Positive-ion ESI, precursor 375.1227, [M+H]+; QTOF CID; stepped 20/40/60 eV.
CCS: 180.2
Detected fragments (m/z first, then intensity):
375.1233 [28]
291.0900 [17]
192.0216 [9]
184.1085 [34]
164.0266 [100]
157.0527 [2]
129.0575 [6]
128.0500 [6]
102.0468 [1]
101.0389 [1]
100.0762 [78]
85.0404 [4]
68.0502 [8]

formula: C18H19ClN4O3
smiles: COC1CC(c2nnc(C)o2)N(C(=O)Cc2c[nH]c3ccc(Cl)cc23)C1
